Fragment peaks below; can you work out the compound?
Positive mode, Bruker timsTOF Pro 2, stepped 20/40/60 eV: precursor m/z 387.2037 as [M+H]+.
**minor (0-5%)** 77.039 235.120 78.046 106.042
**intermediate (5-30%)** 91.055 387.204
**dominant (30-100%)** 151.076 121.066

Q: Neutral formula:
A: C20H26N4O4
Q: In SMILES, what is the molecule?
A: COc1ccc(CN(CCO)Cc2nc(N)c3c(C)c(C)oc3n2)c(OC)c1
